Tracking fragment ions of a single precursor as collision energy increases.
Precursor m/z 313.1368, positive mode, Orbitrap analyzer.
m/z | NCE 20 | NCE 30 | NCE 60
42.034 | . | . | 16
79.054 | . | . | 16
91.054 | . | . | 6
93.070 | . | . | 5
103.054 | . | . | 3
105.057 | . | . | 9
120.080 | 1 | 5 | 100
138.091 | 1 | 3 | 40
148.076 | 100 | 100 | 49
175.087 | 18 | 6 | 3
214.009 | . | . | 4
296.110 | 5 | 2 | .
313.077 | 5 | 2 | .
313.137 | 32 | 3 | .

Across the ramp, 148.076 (C9H10NO+) is the base peak at the low end and 120.080 (C8H10N+) at the high end.
{"adduct": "[M+H-H2O]+", "fragments": "175.087 C10H11N2O+, 148.076 C9H10NO+, 120.080 C8H10N+, 79.054 C6H7+, 42.034 C2H4N+", "formula": "C18H22N2O2S", "smiles": "CN(C)c1cccc(C(=O)NCC2(O)CCCc3sccc32)c1"}
